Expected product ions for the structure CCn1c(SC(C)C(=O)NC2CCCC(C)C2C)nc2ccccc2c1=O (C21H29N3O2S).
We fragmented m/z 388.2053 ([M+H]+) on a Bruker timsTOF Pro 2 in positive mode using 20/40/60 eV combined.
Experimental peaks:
strong (>30%): 146.061 261.070
medium (5-30%): 154.160 174.056 205.044 233.039 263.067 388.206
CCS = 199.3
